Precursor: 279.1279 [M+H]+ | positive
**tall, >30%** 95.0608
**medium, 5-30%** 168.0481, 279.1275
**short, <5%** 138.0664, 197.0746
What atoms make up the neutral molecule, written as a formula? C13H18N4OS
Determine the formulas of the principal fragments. 168.0481 C8H10NOS+; 138.0664 C6H8N3O+; 95.0608 C5H7N2+
Report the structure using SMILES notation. s1cc(C(=O)NCc2ccnn2C)nc1C(C)(C)C
Putative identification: 2-tert-butyl-N-[(1-methyl-1H-pyrazol-5-yl)methyl]-1,3-thiazole-4-carboxamide
MS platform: Bruker timsTOF Pro 2
Energy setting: 20/40/60 eV combined
Collision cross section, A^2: 174.1
